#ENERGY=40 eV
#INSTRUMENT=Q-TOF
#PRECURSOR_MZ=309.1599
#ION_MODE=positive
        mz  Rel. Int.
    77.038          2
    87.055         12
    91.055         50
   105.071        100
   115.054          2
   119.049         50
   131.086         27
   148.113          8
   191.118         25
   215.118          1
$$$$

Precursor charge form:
[M+H]+
Molecular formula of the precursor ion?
C19H21N2O2+
Peak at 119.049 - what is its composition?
C8H7O+
From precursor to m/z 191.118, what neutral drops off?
C8H6O
Diagnostic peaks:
91.055 = benzyl/tropylium; 77.038 = phenyl
Write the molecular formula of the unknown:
C19H20N2O2
Which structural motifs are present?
urea; benzene ring
Please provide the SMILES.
O=C(NC1COc2ccccc21)N1CCCc2ccccc2C1
